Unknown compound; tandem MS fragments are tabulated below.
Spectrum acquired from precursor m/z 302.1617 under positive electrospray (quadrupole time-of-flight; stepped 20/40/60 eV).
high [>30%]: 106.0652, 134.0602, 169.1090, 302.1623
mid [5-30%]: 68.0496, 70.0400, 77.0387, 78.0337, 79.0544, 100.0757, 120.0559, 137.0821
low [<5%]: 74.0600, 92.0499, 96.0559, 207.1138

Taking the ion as [M+H]+, the neutral mass is 302.1617 - 1.0073 = 301.1544 Da.
Of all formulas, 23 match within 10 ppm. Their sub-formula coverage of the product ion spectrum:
C15H19N5O2 +1.8 ppm, 100%
C12H20FN5O3 -2.0 ppm, 100%
C13H24N3O3P -3.7 ppm, 100%
C10H20ClN9 +4.7 ppm, 100%
C12H23N5O2S -9.4 ppm, 100%
Same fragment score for C15H19N5O2 and C10H20ClN9; reported formula C15H19N5O2 (error +1.8 ppm, RDBE 9).
Sub-formulas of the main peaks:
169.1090 C7H13N4O+, loss of C8H7NO
134.0602 C8H8NO+, loss of C7H12N4O
120.0559 C6H6N3+, loss of C9H14N2O2
106.0652 C7H8N+, loss of C8H12N4O2
100.0757 C5H10NO+, loss of C10H10N4O
70.0400 C2H4N3+, loss of C13H16N2O2
68.0496 C4H6N+, loss of C11H14N4O2
Note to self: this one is COC1CC(c2ncn[nH]2)N(C(=O)Cc2ccc(C)nc2)C1, C15H19N5O2.
